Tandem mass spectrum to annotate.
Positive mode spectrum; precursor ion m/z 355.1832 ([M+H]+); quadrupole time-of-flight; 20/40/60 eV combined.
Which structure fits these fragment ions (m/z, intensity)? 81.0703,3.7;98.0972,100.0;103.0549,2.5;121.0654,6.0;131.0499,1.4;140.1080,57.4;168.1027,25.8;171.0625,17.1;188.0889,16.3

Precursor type [M+H]+; M(neutral) = 355.1832 - 1.0073 = 354.1759 Da.
Formula: C18H24F2N2O3, +1.2 ppm, RDBE 7 (one of 48 candidates at 10 ppm).
So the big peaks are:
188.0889 C9H12F2NO+, loss of C9H13NO2
171.0625 C9H9F2O+, loss of C9H16N2O2
140.1080 C8H14NO+, loss of C10H11F2NO2
98.0972 C6H12N+, loss of C12H13F2NO3
81.0703 C6H9+, loss of C12H16F2N2O3
Give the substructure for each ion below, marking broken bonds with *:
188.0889 *NCCc1ccc(OC(F)F)cc1
171.0625 *CCc1ccc(OC(F)F)cc1
140.1080 *C1(NC(C)=O)CCCCC1
98.0972 *NC1(*)CCCCC1
The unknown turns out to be N-{2-[4-(difluoromethoxy)phenyl]ethyl}-1-acetamidocyclohexane-1-carboxamide; its formula is C18H24F2N2O3 and its SMILES is CC(=O)NC1(C(=O)NCCc2ccc(OC(F)F)cc2)CCCCC1.
